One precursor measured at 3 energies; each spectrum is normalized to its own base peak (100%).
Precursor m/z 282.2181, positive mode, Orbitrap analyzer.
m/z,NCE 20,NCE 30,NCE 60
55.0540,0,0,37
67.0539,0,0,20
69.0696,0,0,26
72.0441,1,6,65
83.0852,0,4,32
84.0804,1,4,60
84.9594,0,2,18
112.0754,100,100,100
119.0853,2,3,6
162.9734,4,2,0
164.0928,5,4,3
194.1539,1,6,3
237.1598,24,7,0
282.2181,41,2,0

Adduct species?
[M+H]+
Assigned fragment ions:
237.1598 C13H21N2O2+; 112.0754 C6H10NO+; 84.0804 C5H10N+; 83.0852 C6H11+; 72.0441 C3H6NO+; 69.0696 C5H9+; 67.0539 C5H7+; 55.0540 C4H7+
Best-fit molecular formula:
C15H27N3O2
Propose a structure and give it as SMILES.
CN(C)C(=O)N1CCC(C(=O)NC2CCCCC2)CC1
